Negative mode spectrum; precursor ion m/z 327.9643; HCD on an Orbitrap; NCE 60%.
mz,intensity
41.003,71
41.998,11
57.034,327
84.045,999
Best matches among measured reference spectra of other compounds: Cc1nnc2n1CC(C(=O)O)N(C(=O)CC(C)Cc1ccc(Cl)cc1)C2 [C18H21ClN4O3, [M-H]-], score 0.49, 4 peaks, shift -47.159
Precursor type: [M-H]-
Exact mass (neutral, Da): 328.9721
Give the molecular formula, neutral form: C12H12BrNO3S
Molecular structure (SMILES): CC(=O)N1C(C(=O)O)CSC1c1cccc(Br)c1
